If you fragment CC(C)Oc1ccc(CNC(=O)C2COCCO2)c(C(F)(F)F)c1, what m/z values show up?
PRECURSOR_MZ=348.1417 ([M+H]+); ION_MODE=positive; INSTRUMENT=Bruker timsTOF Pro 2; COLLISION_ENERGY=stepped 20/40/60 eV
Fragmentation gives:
Peak	m/z (Th)	I(rel)	Annotation
1	87.0443	0.03	C4H7O2+
2	125.0401	0.06
3	127.0358	0.07	C7H5F2+
4	144.0660	0.06	C6H10NO3+
5	175.0372	1.00	C8H6F3O+
6	217.0841	0.10	C11H12F3O+
